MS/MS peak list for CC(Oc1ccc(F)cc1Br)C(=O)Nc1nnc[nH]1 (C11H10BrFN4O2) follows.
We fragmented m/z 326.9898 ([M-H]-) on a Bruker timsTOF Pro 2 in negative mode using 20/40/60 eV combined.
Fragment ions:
78.919	61
83.037	18
109.016	4
137.047	38
188.936	100
242.946	4
247.064	5
254.970	37
326.990	37
Ion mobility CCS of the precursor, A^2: 162.5
